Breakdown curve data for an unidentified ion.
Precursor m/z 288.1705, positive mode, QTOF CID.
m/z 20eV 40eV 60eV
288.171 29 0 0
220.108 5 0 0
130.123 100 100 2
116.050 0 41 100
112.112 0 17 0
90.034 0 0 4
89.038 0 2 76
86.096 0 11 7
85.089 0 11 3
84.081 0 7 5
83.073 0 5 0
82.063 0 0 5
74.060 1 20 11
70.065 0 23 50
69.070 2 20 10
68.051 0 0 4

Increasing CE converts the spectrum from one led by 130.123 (C7H16NO+) to one led by 116.050 (C8H6N+).
1. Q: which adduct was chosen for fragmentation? [M+H]+
2. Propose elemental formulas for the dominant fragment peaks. 130.123 C7H16NO+; 116.050 C8H6N+; 112.112 C7H14N+; 89.038 C7H5+; 86.096 C5H12N+; 85.089 C5H11N+; 74.060 C3H8NO+; 70.065 C4H8N+
3. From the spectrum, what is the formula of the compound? C16H21N3O2
4. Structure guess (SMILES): CCC1(C)CN(C(=O)NCc2ccc(C#N)cc2)CCO1
